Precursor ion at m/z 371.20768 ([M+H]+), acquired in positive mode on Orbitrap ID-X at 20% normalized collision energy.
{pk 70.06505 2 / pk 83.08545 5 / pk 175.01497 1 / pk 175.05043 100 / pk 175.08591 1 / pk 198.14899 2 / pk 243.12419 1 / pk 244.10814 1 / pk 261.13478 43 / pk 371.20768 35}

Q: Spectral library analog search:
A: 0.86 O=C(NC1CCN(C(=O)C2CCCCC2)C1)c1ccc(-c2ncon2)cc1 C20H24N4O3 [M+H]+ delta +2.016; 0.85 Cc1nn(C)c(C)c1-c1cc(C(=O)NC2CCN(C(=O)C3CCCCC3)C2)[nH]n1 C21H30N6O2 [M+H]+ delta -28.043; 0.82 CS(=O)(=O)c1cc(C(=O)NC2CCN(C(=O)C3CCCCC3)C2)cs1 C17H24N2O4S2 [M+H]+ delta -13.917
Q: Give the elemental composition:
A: C20H26N4O3
Q: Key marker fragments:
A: 70.06505 = pyrrolinium (proline/pyrrolidine immonium)
Q: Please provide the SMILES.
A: Cn1c(=O)[nH]c2ccc(C(=O)NC3CCN(C(=O)C4CCCCC4)C3)cc21
